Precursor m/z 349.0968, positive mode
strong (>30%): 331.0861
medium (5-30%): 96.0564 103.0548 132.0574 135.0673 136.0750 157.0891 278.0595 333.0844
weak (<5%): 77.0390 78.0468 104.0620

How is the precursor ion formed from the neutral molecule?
[M+H]+
Exact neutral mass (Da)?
348.0892
Identify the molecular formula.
C15H16N4O4S
Losses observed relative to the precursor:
H2O (water) to 331.0861
Notable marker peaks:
77.0390 = phenyl
What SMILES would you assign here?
O=S(=O)(Nc1ccn(CCC#N)n1)c1ccc(CC)c(C(=O)O)c1
Instrument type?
Bruker timsTOF Pro 2
Energy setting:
20/40/60 eV combined
CCS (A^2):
178.8
